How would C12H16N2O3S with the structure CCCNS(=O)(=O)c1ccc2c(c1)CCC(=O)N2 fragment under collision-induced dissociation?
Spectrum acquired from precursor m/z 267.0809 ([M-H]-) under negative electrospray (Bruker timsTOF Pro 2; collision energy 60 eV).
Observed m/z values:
63.962   3% = O2S-; 116.050   7% = C8H6N-; 117.021   3% = C7H3NO-; 117.059   4% = C8H7N-; 131.038   3% = C8H5NO-; 132.045   2% = C8H6NO-; 144.045   50% = C9H6NO-; 145.053   100% = C9H7NO-; 160.040   9%; 161.050   7%
